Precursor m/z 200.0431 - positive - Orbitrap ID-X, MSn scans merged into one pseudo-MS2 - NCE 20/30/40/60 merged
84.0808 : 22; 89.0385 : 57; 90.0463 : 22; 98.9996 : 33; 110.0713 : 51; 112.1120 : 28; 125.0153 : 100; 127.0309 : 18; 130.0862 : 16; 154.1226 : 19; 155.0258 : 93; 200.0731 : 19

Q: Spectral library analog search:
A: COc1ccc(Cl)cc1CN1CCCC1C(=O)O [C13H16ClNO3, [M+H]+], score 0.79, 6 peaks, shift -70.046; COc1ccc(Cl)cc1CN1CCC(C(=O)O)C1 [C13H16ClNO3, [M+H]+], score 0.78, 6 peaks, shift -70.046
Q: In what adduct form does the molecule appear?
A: [M+Na]+
Q: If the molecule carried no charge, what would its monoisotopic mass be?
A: 177.0538
Q: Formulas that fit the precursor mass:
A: C8H7N3O2 (+0.3 ppm)
Q: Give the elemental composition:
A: C8H7N3O2
Q: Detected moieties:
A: carboxylic acid; pyrazole; pyrimidine
Q: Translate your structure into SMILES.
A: Cc1nn2cccnc2c1C(=O)O
